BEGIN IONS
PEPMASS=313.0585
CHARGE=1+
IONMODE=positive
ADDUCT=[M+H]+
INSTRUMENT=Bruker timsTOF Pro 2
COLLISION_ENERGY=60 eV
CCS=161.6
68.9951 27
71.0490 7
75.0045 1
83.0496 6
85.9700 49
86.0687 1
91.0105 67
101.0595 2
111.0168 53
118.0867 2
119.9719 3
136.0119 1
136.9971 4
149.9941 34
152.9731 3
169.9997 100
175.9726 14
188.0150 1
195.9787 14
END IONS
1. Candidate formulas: C9H11F3N4O3S (+2.7 ppm), C13H16Cl2F2O2 (+5.4 ppm), C14H8N4O5 (+5.6 ppm), C9H9ClN8O3 (+8.4 ppm), C13H13ClF4O2 (-9.0 ppm); 81 CHNOPSFCl formulas within 10 ppm
2. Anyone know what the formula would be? C9H11F3N4O3S
3. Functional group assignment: alcohol, urea, trifluoromethyl
4. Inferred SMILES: O=C(Nc1nnc(C(F)(F)F)s1)NC1(CO)CCOC1
